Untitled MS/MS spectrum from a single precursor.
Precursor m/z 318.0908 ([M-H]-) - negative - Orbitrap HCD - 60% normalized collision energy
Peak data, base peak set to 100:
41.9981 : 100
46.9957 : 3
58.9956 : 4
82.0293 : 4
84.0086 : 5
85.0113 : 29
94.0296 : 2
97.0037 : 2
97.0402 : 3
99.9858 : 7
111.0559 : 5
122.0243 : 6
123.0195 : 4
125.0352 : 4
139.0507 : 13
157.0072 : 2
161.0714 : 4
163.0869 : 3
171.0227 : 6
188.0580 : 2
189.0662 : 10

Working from [M-H]-: M = 318.0908 + 1.0073 = 319.0981 Da.
My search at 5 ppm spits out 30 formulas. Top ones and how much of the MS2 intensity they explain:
C9H18N7O2PS +0.1 ppm, 99%
C10H17F4N3O2S +1.0 ppm, 86%
C15H17N3O3S -3.1 ppm, 100%
C15H17N3O3S was retained as the molecular formula: -3.1 ppm, RDBE 9, best fragment agreement.
Going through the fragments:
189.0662 C10H9N2O2-, loss of C5H7NOS
171.0227 C6H7N2O2S-, loss of C9H9NO
139.0507 C6H7N2O2-, loss of C9H9NOS
122.0243 C6H4NO2-, loss of C9H12N2OS
111.0559 C5H7N2O-, loss of C10H9NO2S
99.9858 C3H2NOS-, loss of C12H14N2O2
85.0113 C4H5S-, loss of C11H11N3O3
84.0086 C3H2NO2-, loss of C12H14N2OS
41.9981 CNO-, loss of C14H16N2O2S; cyanate
Bond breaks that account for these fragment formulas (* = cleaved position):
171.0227 *N1C(=O)NC2(CCSC2)C1=O
85.0113 *C1(*)CCSC1
ID: O=C(CN1C(=O)NC2(CCSC2)C1=O)NCc1ccccc1  FORMULA: C15H17N3O3S
FYI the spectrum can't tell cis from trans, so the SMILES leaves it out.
